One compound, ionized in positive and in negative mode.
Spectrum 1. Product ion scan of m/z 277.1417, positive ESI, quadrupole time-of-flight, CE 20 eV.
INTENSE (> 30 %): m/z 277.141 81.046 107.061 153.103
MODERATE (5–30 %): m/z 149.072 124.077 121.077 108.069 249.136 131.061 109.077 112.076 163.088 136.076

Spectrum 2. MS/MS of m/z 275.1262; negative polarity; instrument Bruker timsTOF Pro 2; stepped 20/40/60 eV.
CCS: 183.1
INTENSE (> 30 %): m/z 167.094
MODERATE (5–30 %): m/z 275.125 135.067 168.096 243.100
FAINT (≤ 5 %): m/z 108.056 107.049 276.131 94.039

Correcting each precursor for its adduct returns 276.1344 from 277.1417 as [M+H]+; 276.1335 from 275.1262 as [M-H]-.
Question: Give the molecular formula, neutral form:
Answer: C12H16N6O2
Question: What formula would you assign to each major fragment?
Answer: from the [M-H]- precursor, 243.100 C11H11N6O-, 167.094 C7H11N4O-, 135.067 C6H7N4-, 108.056 C5H6N3-
Question: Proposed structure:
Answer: n1n[nH]cc1C1CN(C(=O)Cn2cccn2)CC1OC
